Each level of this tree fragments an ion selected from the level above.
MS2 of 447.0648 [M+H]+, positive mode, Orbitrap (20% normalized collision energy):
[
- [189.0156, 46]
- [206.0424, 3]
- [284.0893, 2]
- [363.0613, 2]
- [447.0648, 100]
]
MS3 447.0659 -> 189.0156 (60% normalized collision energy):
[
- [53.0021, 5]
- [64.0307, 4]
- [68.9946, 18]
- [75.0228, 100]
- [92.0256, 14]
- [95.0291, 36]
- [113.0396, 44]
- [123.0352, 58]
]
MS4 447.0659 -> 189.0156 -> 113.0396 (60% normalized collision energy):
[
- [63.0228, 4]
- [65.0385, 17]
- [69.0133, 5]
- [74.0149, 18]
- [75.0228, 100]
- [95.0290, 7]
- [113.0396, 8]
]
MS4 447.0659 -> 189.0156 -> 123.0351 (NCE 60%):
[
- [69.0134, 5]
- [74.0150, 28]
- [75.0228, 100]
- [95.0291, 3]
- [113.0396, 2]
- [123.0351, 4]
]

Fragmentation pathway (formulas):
C18H18F3N2O4S2+ -(C10H14N2O2S2)-> C8H4F3O2+
FORMULA	C18H17F3N2O4S2
SMILES	O=C(c1ccc(OC(F)(F)F)cc1)N1CC2CC1CC2NS(=O)(=O)c1cccs1
